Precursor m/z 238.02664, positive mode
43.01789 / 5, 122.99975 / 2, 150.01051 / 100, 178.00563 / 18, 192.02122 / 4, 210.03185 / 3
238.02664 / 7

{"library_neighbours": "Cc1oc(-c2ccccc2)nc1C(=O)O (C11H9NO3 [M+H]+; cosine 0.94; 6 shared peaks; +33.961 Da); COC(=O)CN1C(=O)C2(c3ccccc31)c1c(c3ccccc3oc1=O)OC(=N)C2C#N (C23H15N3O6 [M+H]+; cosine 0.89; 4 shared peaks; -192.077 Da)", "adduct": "[M+H]+", "neutral_mass": "237.0193", "candidate_formulas": "C11H8ClNO3 (+0.4 ppm), C5H11F3NO2PS (-2.8 ppm), C9H4FN3O4 (+3.3 ppm), C6H9Cl2N5O (+4.0 ppm); 13 CHNOPSFCl formulas within 5 ppm", "formula": "C11H8ClNO3", "fragments": "210.03185 C10H9ClNO2+; 192.02122 C10H7ClNO+; 178.00563 C9H5ClNO+; 150.01051 C8H5ClN+", "smiles": "C(=O)(O)c1nc(-c2ccc(Cl)cc2)oc1C", "instrument": "Orbitrap ID-X", "collision_energy": "NCE 45%"}
